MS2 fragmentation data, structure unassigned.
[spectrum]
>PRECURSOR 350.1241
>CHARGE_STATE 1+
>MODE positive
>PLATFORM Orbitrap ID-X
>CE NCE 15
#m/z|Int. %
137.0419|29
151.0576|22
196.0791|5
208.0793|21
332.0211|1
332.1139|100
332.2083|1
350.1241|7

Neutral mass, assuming [M+H]+: 350.1241 - 1.0073 = 349.1168 Da.
Accurate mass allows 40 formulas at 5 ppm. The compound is C18H23NO2S2 (-0.6 ppm, 8 rings plus double bonds).
Fragment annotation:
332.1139 C18H22NOS2+, loss of water (H2O)
208.0793 C11H14NOS+, loss of C7H10OS
196.0791 C10H14NOS+, loss of C8H10OS
151.0576 C9H11S+, loss of C9H13NO2S
137.0419 C8H9S+, loss of C10H15NO2S
Best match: N-{2-hydroxy-2-[(thiophen-3-yl)methyl]propyl}-1-(thiophen-2-yl)cyclopentane-1-carboxamide (C18H23NO2S2), SMILES CC(O)(CNC(=O)C1(c2cccs2)CCCC1)Cc1ccsc1
Because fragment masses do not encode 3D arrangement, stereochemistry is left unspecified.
